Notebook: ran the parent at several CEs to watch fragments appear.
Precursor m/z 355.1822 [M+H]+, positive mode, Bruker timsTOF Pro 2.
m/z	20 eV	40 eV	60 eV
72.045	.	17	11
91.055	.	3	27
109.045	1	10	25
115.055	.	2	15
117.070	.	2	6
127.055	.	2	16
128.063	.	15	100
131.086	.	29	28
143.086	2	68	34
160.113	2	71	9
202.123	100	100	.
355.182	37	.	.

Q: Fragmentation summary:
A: 128.063 C10H8+; 127.055 C10H7+; 109.045 C7H6F+; 72.045 C3H6NO+
Q: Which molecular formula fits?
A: C21H23FN2O2
Q: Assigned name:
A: 1-acetyl-N-[(2-fluorophenyl)methyl]-4-phenylpiperidine-4-carboxamide
Q: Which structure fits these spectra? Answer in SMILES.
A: CC(=O)N1CCC(C(=O)NCc2ccccc2F)(c2ccccc2)CC1
